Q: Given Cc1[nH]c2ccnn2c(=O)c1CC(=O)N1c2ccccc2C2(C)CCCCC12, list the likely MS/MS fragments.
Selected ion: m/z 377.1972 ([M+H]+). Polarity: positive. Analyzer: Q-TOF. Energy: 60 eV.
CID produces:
77.039:15[C6H5+] 79.055:14[C6H7+] 106.066:28[C7H8N+] 108.057:8[C5H6N3+] 118.029:2[C7H4NO+] 120.082:9[C8H10N+] 132.081:3[C9H10N+] 133.053:5 134.061:35[C8H8NO+] 162.067:100[C8H8N3O+] 188.145:4[C13H18N+]
